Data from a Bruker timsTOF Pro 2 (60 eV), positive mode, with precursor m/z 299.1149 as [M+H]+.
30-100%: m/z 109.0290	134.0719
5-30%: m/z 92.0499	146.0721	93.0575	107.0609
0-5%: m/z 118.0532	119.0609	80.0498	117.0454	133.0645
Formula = C15H14N4O3
Smiles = Cc1occc1C(=O)NCC(=O)Nc1nc2ccccc2[nH]1
